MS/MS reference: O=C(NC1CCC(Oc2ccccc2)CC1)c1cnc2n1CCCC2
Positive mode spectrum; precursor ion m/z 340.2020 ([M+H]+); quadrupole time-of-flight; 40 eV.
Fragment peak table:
strong (>30%): 122.084 [C7H10N2+] 123.092 [C7H11N2+] 166.098 [C8H12N3O+] 204.114 [C11H14N3O+] 246.160 [C14H20N3O+] 340.202 [C20H26N3O2+]
medium (5-30%): 136.100 149.071 [C8H9N2O+]
Ion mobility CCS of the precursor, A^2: 197.7
